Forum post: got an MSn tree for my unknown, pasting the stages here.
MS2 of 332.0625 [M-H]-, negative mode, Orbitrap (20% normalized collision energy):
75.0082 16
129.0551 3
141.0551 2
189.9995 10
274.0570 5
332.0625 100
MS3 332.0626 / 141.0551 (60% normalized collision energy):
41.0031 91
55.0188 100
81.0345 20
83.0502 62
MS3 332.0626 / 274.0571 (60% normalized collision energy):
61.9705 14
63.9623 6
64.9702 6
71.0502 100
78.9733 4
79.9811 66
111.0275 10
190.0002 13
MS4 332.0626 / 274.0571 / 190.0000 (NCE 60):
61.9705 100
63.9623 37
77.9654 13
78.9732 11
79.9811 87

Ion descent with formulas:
C13H18NO5S2-, minus C6H9NO2S2 gives C7H9O3-
C13H18NO5S2-, minus C2H2O2 gives C11H16NO3S2-, minus C5H8O gives C6H8NO2S2-
Question: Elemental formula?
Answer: C13H19NO5S2
Question: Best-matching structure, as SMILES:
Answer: Cc1cc(S(=O)(=O)N2CCC(OCC(=O)O)CC2)c(C)s1
